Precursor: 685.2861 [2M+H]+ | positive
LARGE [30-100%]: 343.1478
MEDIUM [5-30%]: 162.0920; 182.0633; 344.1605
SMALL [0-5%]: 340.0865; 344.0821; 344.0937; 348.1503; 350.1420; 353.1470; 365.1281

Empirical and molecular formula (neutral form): C19H22N2O2S. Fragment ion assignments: 343.1478 C19H23N2O2S+; 182.0633 C9H12NOS+; 162.0920 C10H12NO+. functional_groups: amide, benzene ring, thiophene. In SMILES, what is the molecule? CC(=O)Nc1cccc(C(C)NC(=O)C2CC2c2ccc(C)s2)c1. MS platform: Bruker timsTOF Pro 2. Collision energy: 20 eV. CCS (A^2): 241.3.
